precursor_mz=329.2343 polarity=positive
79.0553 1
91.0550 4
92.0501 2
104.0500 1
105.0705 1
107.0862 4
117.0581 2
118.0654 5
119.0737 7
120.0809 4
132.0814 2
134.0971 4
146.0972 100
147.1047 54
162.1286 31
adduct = [M+H]+
formula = C19H28N4O
precursor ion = C19H29N4O+
fragments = 162.1286 C11H16N+; 147.1047 C10H13N+; 146.0972 C10H12N+; 119.0737 C8H9N+; 118.0654 C8H8N+
smiles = CC(C)c1ccc(CN2CC(OC)CC2c2ncc[nH]2)c(CC)n1
name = 2-ethyl-3-{[(4R)-2-(1H-imidazol-2-yl)-4-methoxypyrrolidin-1-yl]methyl}-6-(propan-2-yl)pyridine
instrument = Bruker timsTOF Pro 2
collision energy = 60 eV
ccs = 177.9
